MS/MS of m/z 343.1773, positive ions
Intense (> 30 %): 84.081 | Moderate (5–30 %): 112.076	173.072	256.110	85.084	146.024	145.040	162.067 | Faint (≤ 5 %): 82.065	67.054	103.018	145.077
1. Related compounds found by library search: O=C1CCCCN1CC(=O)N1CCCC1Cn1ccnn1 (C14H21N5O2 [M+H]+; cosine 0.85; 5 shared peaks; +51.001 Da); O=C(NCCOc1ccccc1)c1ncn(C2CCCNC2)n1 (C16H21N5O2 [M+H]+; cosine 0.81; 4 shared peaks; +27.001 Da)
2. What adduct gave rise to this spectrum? [M+H]+
3. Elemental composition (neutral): C18H22N4O3
4. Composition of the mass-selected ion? C18H23N4O3+
5. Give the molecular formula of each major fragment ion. 173.072 C10H9N2O+, 112.076 C6H10NO+, 84.081 C5H10N+
6. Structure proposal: CCCC(=O)N1CCCC(c2nc(-c3ccc(C(N)=O)cc3)no2)C1
7. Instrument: Bruker timsTOF Pro 2
8. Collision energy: 60 eV
9. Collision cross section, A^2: 183.8
